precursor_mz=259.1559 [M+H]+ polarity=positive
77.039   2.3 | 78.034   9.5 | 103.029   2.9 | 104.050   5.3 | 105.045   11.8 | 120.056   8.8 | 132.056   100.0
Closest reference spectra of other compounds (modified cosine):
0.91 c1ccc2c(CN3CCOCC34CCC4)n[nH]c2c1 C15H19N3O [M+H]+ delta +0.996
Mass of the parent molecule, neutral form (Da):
258.1481
Formulas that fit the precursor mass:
C14H18N4O (+2.2 ppm), C14H26S2 (+4.0 ppm), C13H23ClN2O (-4.9 ppm), C8H20F2N4O3 (-6.7 ppm), C9H18F4N4 (+7.2 ppm); 10 CHNOPSFCl formulas within 10 ppm
Best-fit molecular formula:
C14H18N4O
What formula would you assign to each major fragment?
132.056 C7H6N3+, 120.056 C6H6N3+, 104.050 C7H6N+, 78.034 C5H4N+
Any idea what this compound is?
N-[(3-methylcyclobutyl)methyl]-2-{1H-pyrazolo[3,4-b]pyridin-1-yl}acetamide
Molecular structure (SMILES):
CC1CC(CNC(=O)Cn2ncc3cccnc32)C1
Instrument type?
Bruker timsTOF Pro 2
Collision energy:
40 eV
Collision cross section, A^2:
164.0
